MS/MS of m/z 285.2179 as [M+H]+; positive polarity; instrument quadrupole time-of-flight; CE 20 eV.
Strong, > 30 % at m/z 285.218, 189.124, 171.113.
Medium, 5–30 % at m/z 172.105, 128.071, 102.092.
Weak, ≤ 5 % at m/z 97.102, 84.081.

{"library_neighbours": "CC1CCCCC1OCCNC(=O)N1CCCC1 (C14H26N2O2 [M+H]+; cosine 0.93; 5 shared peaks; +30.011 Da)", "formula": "C15H28N2O3", "precursor_ion": "C15H29N2O3+", "fragments": "189.124 C8H17N2O3+; 171.113 C8H15N2O2+; 128.071 C6H10NO2+; 102.092 C5H12NO+", "rdbe": "3", "smiles": "C1C(O)CCCN1C(=O)NCCOC1CCCCC1C"}
